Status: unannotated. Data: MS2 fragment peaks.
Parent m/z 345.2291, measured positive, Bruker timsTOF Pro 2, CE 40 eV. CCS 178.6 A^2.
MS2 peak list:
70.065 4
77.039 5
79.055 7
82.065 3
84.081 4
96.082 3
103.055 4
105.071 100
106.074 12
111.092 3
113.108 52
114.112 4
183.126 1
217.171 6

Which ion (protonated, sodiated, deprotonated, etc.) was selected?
[M+H]+
Give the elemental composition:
C19H28N4O2
Write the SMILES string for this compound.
COC(C)c1noc(CN2CCCN(C(C)c3ccccc3)CC2)n1
